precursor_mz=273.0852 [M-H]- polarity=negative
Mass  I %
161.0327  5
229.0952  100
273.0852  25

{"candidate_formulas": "C7H14ClF3N6 (+1.5 ppm), C12H13F3N2O2 (-1.6 ppm), C14H17ClF2O (-4.1 ppm); 15 CHNOPSFCl formulas within 5 ppm", "formula": "C12H13F3N2O2", "smiles": "CC1CN(c2ncccc2C(F)(F)F)CC1C(=O)O", "instrument": "Orbitrap ID-X", "collision_energy": "20% (normalized)"}
